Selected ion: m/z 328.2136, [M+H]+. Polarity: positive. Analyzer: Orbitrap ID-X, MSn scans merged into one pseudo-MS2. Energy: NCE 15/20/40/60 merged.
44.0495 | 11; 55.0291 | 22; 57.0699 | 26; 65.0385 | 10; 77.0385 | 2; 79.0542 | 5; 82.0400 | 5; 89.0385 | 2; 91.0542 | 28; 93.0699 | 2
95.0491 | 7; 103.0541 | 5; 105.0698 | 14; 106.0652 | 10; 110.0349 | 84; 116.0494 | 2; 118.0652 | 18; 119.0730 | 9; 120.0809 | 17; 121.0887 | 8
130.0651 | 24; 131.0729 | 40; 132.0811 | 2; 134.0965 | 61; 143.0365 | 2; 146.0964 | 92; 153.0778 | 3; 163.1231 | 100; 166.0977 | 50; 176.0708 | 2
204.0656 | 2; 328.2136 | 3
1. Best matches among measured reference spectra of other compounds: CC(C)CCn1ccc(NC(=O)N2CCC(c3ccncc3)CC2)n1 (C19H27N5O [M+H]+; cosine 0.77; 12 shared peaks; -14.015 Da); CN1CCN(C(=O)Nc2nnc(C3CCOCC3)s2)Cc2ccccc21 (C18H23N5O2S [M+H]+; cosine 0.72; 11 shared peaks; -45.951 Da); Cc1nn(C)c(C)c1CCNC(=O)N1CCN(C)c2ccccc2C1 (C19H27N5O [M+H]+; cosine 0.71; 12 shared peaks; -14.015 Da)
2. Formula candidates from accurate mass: C18H25N5O (+1.3 ppm), C14H30FNO6 (+1.9 ppm), C18H33NS2 (+2.7 ppm); 8 CHNOPSFCl formulas within 5 ppm
3. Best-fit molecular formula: C18H25N5O
4. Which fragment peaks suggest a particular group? 91.0542 = benzyl/tropylium, 57.0699 = butyl cation
5. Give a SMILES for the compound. n1(C(C)(C)C)cc(NC(=O)N2CCN(C)c3ccccc3C2)cn1
